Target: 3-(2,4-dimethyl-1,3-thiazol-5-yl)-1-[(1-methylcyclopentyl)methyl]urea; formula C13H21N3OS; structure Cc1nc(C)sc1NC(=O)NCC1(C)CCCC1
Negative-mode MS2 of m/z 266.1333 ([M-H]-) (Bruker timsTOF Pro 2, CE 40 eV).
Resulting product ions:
73.012:6 100.023:100[C4H6NS-] 112.009:6[C4H4N2S-] 127.032:11[C5H7N2S-]
CCS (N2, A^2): 170.8
